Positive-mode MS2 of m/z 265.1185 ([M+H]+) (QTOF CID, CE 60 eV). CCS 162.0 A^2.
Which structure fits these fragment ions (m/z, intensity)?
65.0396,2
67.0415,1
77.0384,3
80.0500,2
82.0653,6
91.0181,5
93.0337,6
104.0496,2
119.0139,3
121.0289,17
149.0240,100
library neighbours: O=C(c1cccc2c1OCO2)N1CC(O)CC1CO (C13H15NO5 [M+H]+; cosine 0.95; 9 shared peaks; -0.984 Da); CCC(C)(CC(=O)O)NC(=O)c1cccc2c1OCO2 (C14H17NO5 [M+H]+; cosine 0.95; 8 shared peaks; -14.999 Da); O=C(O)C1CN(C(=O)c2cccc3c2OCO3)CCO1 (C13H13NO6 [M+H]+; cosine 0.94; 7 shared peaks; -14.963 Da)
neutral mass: 264.1110
formula: C13H16N2O4
precursor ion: C13H17N2O4+
diagnostic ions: 77.0384 = phenyl
smiles: c12c(cccc1C(=O)NCC1CNCC1O)OCO2
